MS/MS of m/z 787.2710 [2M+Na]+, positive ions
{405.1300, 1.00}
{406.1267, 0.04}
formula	C21H17F3N4
instrument	Bruker timsTOF Pro 2
collision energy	40 eV
ccs	266.9
